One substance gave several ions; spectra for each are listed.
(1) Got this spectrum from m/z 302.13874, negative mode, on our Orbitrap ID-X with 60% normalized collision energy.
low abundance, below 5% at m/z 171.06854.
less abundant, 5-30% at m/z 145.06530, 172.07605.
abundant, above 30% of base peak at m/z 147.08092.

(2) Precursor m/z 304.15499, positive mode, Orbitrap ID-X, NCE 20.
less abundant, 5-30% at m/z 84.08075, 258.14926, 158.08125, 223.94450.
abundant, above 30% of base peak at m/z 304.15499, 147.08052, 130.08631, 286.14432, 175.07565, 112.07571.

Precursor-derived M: 303.1460 from 302.13874 as [M-H]-, 303.1477 from 304.15499 as [M+H]+.
formula	C17H21NO4
fragments	from the [M-H]- precursor, 172.07605 C11H10NO-, 147.08092 C10H11O-, 145.06530 C10H9O-
smiles	Cc1cc2c(cc1C)OC(C(=O)N1CCCC(C(=O)O)C1)C2
